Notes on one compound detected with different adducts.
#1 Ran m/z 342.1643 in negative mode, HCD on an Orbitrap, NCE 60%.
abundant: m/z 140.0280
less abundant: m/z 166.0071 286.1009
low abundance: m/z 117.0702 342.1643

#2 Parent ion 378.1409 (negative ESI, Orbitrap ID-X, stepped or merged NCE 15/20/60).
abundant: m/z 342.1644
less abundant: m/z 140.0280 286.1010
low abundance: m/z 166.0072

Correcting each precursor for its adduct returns 343.1716 from 342.1643 as [M-H]-; 343.1715 from 378.1409 as [M+Cl]-.
{"formula": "C19H25N3OS", "fragments": "from the [M-H]- precursor, 286.1009 C15H16N3OS-", "smiles": "CCC(C(=O)Nc1c2c(nn1C(C)(C)C)CSC2)c1ccccc1"}
